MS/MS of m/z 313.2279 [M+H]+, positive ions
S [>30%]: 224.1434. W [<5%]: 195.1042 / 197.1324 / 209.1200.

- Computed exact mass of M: 312.2202
- Which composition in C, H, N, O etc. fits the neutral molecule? C20H28N2O
- Interpreted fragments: 224.1434 C16H18N+, 195.1042 C14H13N+
- Structure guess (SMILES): CCc1cccc(CC)c1C(OCCN(C)C)c1ccncc1
- Which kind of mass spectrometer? Orbitrap ID-X
- Collision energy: 20% (normalized)
